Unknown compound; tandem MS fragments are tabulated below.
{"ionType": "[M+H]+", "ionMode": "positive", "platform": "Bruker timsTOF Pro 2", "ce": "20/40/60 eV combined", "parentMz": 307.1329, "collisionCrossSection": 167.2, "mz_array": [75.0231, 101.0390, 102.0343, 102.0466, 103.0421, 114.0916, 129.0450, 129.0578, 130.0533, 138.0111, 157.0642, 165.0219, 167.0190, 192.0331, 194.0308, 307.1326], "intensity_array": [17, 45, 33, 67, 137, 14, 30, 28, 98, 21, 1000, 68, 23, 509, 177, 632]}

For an [M+H]+ ion, the uncharged species has mass 307.1329 - 1.0073 = 306.1256 Da.
Elemental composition C15H19ClN4O (+2.9 ppm, RDBE 8), picked from 41 formulas within 10 ppm.
Which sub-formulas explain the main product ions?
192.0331 C9H7ClN3+, loss of C6H13NO
129.0450 C8H5N2+, loss of C7H15ClN2O
103.0421 C7H5N+, loss of C8H15ClN3O
102.0343 C7H4N+, loss of C8H16ClN3O
Match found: C15H19ClN4O / CC1COCCN(Cc2ccc(Cl)cc2-n2cncn2)C1
